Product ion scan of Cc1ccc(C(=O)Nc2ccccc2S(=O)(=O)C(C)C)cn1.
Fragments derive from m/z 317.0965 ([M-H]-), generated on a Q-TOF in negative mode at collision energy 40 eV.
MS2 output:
major, > 30 %	211.088 [C13H11N2O-]; 92.050 [C6H6N-]
moderate, 5–30 %	209.072 [C13H9N2O-]
minor, ≤ 5 %	118.031 [C7H4NO-]
Ion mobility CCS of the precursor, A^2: 172.4
